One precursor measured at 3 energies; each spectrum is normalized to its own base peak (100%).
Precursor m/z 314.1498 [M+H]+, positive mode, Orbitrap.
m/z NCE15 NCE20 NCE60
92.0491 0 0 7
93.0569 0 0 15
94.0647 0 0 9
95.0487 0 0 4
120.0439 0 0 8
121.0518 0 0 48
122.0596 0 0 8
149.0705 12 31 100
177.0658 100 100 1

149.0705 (C8H9N2O+) becomes the base peak at high energy, while 177.0658 (C9H9N2O2+) holds that role at low energy.
Formula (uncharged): C17H19N3O3. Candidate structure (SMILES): COc1ccc(NC(=O)Cn2nc(C3CC3)ccc2=O)c(C)c1.
